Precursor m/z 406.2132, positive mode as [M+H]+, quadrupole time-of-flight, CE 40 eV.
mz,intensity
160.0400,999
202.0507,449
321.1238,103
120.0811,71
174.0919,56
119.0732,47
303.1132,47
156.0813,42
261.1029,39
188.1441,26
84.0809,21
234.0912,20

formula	C24H27N3O3
smiles	c1cc(CN2CCCCC2)ccc1CNC(=O)CCN1C(=O)c2ccccc2C1=O
